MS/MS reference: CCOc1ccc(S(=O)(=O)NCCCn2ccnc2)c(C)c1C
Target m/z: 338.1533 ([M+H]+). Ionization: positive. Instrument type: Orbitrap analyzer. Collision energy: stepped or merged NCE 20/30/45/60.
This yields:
**+++ 30-100%** 338.1530	251.0847	223.0534	213.0580
**++ 5-30%** 121.1008	105.0695	149.0958	44.0492	165.0908	93.0695	167.1064	69.0443	270.1159	131.0853	163.0499	137.0594
